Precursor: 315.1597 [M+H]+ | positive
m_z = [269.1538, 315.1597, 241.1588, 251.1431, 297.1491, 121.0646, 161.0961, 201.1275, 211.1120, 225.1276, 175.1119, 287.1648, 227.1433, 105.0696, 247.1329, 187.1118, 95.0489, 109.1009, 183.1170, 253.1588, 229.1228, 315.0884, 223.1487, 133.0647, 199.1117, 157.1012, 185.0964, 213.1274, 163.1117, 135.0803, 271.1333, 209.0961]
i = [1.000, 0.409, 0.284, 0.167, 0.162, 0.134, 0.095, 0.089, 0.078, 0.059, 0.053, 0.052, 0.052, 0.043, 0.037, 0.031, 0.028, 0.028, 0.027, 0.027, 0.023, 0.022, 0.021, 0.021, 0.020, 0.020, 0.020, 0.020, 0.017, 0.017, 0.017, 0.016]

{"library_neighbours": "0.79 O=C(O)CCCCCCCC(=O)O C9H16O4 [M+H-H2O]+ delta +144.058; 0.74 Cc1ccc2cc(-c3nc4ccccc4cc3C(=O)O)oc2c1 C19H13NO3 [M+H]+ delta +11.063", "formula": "C19H22O4", "fragments": "297.1491 C19H21O3+, 269.1538 C18H21O2+, 251.1431 C18H19O+, 241.1588 C17H21O+, 211.1120 C15H15O+, 201.1275 C14H17O+, 161.0961 C11H13O+, 121.0646 C8H9O+", "class": "Diterpenoids", "smiles": "CC1=CC(=O)CC2C1CCC(C)C21COC(c2ccoc2)C1=O", "name": "cis-Dehydrocrotonin", "instrument": "Orbitrap ID-X", "collision_energy": "NCE 20"}
